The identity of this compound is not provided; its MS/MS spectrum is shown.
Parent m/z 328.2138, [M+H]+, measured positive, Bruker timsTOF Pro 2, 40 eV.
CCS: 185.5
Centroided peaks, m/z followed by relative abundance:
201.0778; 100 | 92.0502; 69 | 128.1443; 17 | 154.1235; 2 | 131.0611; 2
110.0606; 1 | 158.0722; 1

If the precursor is [M+H]+, then M = 328.2138 - 1.0073 = 327.2065 Da.
Formula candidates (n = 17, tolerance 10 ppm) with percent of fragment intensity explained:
C15H26FN5O2 -1.6 ppm, 100%
C18H25N5O +1.9 ppm, 100%
C16H30N3O2P -3.2 ppm, 99%
C18H33NS2 +3.3 ppm, 97%
C17H30ClN3O -3.7 ppm, 99%
Result: C18H25N5O (+1.9 ppm, RDBE 9). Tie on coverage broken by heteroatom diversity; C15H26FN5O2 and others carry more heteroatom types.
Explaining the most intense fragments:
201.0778 C10H9N4O+, loss of C8H17N
128.1443 C8H18N+, loss of C10H8N4O
92.0502 C6H6N+, loss of C12H20N4O
Each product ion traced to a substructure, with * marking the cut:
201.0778 *C(=O)Nc1ccnn1Cc1ccccn1
128.1443 *N1CCC(CC(C)C)C1
92.0502 *Cc1ccccn1
Hence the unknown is n1ccc(NC(=O)N2CCC(CC(C)C)C2)n1Cc1ccccn1, corresponding to C18H25N5O.
